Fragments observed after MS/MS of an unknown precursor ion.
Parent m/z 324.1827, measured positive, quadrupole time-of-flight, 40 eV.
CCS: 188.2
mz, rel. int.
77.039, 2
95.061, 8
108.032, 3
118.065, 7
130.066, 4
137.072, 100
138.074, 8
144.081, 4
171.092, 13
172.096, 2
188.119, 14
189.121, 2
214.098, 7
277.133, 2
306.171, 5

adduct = [M+H]+
fragments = 214.098 C12H12N3O+, 188.119 C11H14N3+, 171.092 C11H11N2+, 137.072 C7H9N2O+, 95.061 C5H7N2+
formula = C18H21N5O
smiles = CCCc1cc(C(=O)Nc2c(C)nn(-c3ccccc3)c2C)[nH]n1
